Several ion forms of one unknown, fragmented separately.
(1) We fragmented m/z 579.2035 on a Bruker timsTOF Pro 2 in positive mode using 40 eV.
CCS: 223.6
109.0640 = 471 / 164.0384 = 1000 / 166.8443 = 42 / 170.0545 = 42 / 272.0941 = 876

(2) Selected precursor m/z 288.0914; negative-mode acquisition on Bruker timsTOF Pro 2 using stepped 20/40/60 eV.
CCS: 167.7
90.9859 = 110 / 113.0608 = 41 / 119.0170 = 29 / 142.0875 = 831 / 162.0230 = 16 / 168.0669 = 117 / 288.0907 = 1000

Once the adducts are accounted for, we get 289.0981 from 579.2035 as [2M+H]+; 289.0987 from 288.0914 as [M-H]-.
Q: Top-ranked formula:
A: C12H19NO5S
Q: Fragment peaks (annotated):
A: from the [M-H]- precursor, 168.0669 C8H10NO3-; 142.0875 C7H12NO2-; 113.0608 C6H9O2-; 90.9859 C2H3O2S-
Q: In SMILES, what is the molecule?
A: O=C(O)C(CNC(=O)C1CCCS1(=O)=O)CC1CC1
